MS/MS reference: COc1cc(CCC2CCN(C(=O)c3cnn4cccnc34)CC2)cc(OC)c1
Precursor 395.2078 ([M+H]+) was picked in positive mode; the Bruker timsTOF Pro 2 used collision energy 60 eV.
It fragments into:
- 146.0356: 100 "C7H4N3O+"
- 118.0406: 17 "C6H4N3+"
- 91.0292: 4
Ion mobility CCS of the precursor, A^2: 196.2
